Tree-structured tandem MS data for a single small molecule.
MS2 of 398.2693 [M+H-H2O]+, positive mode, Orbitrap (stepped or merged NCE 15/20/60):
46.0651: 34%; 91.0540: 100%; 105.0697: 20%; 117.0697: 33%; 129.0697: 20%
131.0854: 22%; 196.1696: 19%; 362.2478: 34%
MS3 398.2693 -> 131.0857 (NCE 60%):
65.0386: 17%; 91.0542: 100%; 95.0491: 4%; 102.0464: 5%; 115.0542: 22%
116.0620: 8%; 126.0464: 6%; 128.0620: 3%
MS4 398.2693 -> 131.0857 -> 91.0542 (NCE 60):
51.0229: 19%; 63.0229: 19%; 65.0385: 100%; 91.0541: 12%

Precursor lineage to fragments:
C25H36NO3+ -(C15H25NO3)-> C10H11+ -(C3H4)-> C7H7+
{"formula": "C25H37NO4", "smiles": "CCNC(=O)CCCC=CCC1C(O)CC(O)C1C=CC(O)CCc1ccccc1", "name": "Bimatoprost"}
